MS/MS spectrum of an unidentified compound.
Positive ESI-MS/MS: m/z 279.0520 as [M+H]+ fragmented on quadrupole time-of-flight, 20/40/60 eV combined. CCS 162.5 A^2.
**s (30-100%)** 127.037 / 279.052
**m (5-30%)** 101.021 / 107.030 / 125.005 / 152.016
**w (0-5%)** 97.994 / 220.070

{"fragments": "152.016 C5H4N4S+; 127.037 C7H5F2+; 107.030 C7H4F+", "formula": "C12H8F2N4S", "groups": "thioether, benzene ring, imidazole, pyrimidine, aryl fluoride", "smiles": "Fc1cc(F)cc(CSc2ncnc3[nH]cnc23)c1"}
